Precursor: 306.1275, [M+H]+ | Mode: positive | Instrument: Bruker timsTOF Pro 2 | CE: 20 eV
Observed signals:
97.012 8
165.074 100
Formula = C15H19N3O2S
Precursor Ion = C15H20N3O2S+
Fragments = 165.074 C10H13S+; 97.012 C5H5S+
Name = N-methyl-N-[(1,2,4-oxadiazol-3-yl)methyl]-1-(thiophen-2-yl)cyclohexane-1-carboxamide
Smiles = CN(Cc1ncon1)C(=O)C1(c2cccs2)CCCCC1
